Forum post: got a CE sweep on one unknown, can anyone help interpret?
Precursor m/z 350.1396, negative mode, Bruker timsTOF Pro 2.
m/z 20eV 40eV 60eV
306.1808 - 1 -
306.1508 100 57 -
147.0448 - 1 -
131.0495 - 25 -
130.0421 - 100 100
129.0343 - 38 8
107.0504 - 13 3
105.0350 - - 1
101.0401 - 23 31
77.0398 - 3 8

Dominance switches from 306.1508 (C20H20NO2-) to 130.0421 (C9H6O-) across the collision energy range.
Question: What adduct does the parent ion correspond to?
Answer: [M-H]-
Question: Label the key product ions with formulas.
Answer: 306.1508 C20H20NO2-, 131.0495 C9H7O-, 130.0421 C9H6O-, 129.0343 C9H5O-, 107.0504 C7H7O-, 101.0401 C8H5-
Question: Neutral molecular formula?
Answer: C21H21NO4
Question: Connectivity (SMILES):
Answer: CC1COC(c2ccccc2)CN1Cc1ccc2oc(C(=O)O)cc2c1
Question: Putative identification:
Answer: 5-[(5-methyl-2-phenylmorpholin-4-yl)methyl]-1-benzofuran-2-carboxylic acid
